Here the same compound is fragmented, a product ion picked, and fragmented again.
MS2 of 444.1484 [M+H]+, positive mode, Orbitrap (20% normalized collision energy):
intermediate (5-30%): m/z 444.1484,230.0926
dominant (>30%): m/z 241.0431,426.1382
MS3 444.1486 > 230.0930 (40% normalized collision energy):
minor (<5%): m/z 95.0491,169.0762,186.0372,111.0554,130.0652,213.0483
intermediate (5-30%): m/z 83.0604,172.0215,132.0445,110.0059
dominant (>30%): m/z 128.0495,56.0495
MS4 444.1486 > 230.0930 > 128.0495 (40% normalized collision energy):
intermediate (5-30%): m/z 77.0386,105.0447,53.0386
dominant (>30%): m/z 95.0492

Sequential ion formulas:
C24H22N5O2S+ -(C12H10N2S)-> C12H12N3O2+
{"formula": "C24H21N5O2S", "smiles": "Cc1nn(-c2ccccc2)c2sc(C(=O)Nc3c(C)n(C)n(-c4ccccc4)c3=O)cc12"}
